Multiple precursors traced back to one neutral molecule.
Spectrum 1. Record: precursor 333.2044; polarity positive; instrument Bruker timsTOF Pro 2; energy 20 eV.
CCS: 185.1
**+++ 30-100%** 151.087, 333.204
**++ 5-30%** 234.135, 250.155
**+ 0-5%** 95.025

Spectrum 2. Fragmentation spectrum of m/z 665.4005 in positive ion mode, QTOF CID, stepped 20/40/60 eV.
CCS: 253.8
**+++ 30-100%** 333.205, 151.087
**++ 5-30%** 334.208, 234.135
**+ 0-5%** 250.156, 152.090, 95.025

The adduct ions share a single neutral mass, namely 332.1971 from 333.2044 as [M+H]+; 332.1966 from 665.4005 as [2M+H]+.
Formula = C16H24N6O2
Fragments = from the [2M+H]+ precursor, 333.205 C16H25N6O2+, 250.156 C13H20N3O2+, 151.087 C8H11N2O+
Smiles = COC1CC(c2nncn2C)N(C(=O)c2cnn(CC(C)C)c2)C1
Name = 3-[(2S,4R)-4-methoxy-1-[1-(2-methylpropyl)-1H-pyrazole-4-carbonyl]pyrrolidin-2-yl]-4-methyl-4H-1,2,4-triazole
